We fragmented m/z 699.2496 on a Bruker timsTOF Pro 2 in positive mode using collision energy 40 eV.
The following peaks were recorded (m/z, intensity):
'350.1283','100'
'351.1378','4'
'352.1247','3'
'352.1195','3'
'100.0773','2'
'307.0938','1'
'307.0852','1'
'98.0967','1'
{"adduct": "[2M+H]+", "formula": "C15H19N5O3S", "precursor_ion": "C30H39N10O6S2+", "fragments": "350.1283 C15H20N5O3S+", "smiles": "Cc1ccc(S(=O)(=O)N(C)Cc2nnc3n2CCNC3=O)c(C)c1"}
